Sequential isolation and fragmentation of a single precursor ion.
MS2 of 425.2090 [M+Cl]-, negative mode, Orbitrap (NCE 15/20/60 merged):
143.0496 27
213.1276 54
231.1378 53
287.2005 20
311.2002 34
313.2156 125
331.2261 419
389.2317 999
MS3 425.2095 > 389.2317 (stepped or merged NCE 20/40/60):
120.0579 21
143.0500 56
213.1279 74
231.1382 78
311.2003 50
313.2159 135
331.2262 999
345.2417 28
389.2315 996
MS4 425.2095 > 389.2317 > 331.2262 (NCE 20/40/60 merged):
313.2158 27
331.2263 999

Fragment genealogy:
C23H34ClO5- -(ClH)-> C23H33O5- -(C2H2O2)-> C21H31O3-
Determine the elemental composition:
C23H34O5
State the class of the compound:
Benzenoids > Benzene and substituted derivatives > Phenoxyacetic acid derivatives
Canonical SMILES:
CCCCCC(O)CCC1C(O)CC2Cc3c(cccc3OCC(=O)O)CC21
Compound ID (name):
Treprostinil
